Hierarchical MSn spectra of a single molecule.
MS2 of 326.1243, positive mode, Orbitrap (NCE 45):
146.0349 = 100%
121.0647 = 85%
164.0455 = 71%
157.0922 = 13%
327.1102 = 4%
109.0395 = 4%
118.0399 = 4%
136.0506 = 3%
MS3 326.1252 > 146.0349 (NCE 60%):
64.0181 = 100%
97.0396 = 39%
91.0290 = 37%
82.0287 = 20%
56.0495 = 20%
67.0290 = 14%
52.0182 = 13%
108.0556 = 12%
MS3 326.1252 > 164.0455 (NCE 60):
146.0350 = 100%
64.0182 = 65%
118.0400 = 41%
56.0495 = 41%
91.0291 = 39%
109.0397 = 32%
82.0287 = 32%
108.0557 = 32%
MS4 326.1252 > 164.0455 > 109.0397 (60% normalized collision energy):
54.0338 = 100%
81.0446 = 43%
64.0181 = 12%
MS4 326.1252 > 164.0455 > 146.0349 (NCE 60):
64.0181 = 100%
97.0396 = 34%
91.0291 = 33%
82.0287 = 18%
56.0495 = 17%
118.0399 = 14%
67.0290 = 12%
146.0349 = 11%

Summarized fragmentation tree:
C16H16N5O3+ -(C9H12N2O2)-> C7H4N3O+
Q: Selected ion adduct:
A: [M+H]+
Q: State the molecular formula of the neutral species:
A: C16H15N5O3
Q: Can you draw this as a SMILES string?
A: COc1ccc(CNC(=O)c2ccnc3c(C(N)=O)cnn23)cc1
